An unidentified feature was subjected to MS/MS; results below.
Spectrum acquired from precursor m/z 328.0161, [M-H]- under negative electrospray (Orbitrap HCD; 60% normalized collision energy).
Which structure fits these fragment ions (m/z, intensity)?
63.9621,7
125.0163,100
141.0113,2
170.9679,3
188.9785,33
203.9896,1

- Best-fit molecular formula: C12H12ClN3O4S
- Identify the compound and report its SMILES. Cc1cc(Cl)ccc1S(=O)(=O)Nc1cnn(CC(=O)O)c1
